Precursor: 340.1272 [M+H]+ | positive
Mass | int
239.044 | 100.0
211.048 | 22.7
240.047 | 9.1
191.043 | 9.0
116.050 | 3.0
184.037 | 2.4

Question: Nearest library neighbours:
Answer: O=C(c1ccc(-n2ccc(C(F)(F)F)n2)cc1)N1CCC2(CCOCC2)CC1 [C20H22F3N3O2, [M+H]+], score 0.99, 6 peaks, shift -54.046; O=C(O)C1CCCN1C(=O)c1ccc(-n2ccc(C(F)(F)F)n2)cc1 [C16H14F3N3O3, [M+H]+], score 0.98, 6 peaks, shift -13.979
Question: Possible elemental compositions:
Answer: C16H16F3N3O2 (+1.4 ppm), C11H17ClF3N7 (+3.9 ppm), C12H23FN3O3PS (+5.1 ppm); 65 CHNOPSFCl formulas within 10 ppm
Question: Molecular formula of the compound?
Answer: C16H16F3N3O2
Question: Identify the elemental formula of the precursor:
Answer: C16H17F3N3O2+
Question: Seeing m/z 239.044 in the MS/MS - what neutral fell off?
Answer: C5H11NO
Question: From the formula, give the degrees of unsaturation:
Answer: 9
Question: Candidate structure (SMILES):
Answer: O=C(NC1CCOCC1)c1ccc(-n2ccc(C(F)(F)F)n2)cc1
Question: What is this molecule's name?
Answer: N-(oxan-4-yl)-4-[3-(trifluoromethyl)-1H-pyrazol-1-yl]benzamide
Question: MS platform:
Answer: Bruker timsTOF Pro 2
Question: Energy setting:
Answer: 40 eV
Question: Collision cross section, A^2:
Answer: 258.8
